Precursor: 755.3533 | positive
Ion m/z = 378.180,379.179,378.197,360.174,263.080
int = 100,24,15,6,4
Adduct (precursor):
[2M+H]+
What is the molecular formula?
C22H23N3O3
Q: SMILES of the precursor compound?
Cc1nc2ccccc2c(=O)n1-c1ccc(C(=O)N2CCCC(C)(O)C2)cc1
Instrument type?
Bruker timsTOF Pro 2
Energy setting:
40 eV
CCS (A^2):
286.3
